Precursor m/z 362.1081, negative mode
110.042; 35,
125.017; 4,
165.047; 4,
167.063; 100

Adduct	[M-H]-
Formula	C18H19ClFN3O2
Fragments	167.063 C8H8FN2O-, 165.047 C8H6FN2O-, 110.042 C6H5FN-
Groups	amide; tertiary amine; benzene ring; aryl fluoride; aryl chloride
Smiles	CN(CC(=O)NCC(=O)Nc1ccc(F)cc1)Cc1ccccc1Cl
Instrument	Bruker timsTOF Pro 2
Collision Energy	40 eV
Ccs	186.2
